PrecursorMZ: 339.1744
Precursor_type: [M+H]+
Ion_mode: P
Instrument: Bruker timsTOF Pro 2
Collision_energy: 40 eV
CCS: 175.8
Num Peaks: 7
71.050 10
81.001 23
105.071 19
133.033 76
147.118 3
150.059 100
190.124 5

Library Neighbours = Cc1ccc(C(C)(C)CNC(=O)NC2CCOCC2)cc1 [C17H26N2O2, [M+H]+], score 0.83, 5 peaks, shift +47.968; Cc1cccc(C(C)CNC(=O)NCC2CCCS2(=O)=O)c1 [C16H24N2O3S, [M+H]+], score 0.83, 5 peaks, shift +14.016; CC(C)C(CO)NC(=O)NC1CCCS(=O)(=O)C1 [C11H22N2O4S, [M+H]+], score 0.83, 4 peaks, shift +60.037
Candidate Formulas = C7H22ClF3N10 (+0.5 ppm), C17H26N2O3S (+2.1 ppm), C18H19FN6 (+4.7 ppm), C17H26F4S (-5.9 ppm), C19H27ClO3 (+6.7 ppm); 44 CHNOPSFCl formulas within 10 ppm
Formula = C17H26N2O3S
Smiles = O=C(NCC(C)(C)c1ccc(C)cc1)NCC1(S(C)(=O)=O)CC1
